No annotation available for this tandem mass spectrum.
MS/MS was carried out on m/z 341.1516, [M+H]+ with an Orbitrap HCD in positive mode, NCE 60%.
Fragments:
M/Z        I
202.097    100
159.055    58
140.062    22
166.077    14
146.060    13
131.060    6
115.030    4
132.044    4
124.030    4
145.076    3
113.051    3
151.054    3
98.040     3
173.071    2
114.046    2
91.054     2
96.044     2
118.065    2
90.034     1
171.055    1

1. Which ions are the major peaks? 202.097 C11H12N3O+, 166.077 C8H9FN3+, 159.055 C9H7N2O+, 140.062 C6H7FN3+, 131.060 C8H7N2+, 124.030 C5H3FN3+
2. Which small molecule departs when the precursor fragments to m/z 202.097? C6H6FN3
3. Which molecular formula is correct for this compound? C17H17FN6O
4. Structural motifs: aniline nitrogen; benzene ring; piperazine; pyrimidine; aryl fluoride
5. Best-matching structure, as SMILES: Cn1c(N2CCN(c3ncc(F)cn3)CC2)nc2ccccc2c1=O
